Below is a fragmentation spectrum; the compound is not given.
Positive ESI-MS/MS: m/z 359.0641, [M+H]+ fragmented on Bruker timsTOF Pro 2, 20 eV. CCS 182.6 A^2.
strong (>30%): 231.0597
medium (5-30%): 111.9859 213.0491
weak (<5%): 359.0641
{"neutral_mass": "358.0558", "precursor_ion": "C16H15N4O2S2+", "fragments": "231.0597 C12H11N2OS+; 213.0491 C12H9N2S+; 111.9859 C4H2NOS+", "formula": "C16H14N4O2S2", "rdbe": "12", "groups": "amide; benzene ring; thiazole", "smiles": "O=C(NCC(NC(=O)c1cscn1)c1ccccc1)c1cscn1"}
